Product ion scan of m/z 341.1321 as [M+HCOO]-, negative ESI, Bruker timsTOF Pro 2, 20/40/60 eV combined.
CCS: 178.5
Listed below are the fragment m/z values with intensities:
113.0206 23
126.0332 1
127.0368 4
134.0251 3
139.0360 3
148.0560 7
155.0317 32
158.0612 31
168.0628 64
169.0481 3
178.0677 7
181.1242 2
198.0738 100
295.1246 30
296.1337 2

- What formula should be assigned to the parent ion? C16H19F2N2O4-
- What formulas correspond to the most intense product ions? 295.1246 C15H17F2N2O2-; 198.0738 C10H10F2NO-; 178.0677 C10H9FNO-; 168.0628 C9H8F2N-; 158.0612 C10H8NO-; 155.0317 C8H5F2O-; 148.0560 C9H7FN-; 113.0206 C6H3F2-
- Molecular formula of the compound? C15H18F2N2O2
- DBE: 7
- Proposed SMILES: CC1CC1NC(=O)N1CCOC(c2ccc(F)c(F)c2)C1
- Proposed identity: 2-(3,4-difluorophenyl)-N-(2-methylcyclopropyl)morpholine-4-carboxamide
